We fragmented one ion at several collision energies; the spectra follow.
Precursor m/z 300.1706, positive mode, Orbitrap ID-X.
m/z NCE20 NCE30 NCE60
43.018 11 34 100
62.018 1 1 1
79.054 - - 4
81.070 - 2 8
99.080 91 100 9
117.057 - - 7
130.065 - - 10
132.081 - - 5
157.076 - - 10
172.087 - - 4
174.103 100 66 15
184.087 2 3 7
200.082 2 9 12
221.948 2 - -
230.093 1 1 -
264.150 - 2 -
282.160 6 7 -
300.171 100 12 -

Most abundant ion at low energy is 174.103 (C10H12N3+); at high energy it is 43.018 (C2H3O+).
{"adduct": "[M+H]+", "fragments": "200.082 C11H10N3O+, 174.103 C10H12N3+, 157.076 C10H9N2+, 99.080 C6H11O+, 43.018 C2H3O+", "formula": "C17H21N3O2", "smiles": "Cc1cn(-c2ccccc2)nc1NC(=O)C1OC(C)CC1C"}
